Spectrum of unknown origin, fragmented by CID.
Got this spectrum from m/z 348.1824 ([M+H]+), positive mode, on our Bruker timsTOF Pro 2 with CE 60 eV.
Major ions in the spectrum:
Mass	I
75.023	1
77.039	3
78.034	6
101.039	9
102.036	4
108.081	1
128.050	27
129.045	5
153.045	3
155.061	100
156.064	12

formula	C20H21N5O
smiles	Cc1nnc(C23CCCC2CN(Cc2cn4ccccc4c2C#N)C3)o1
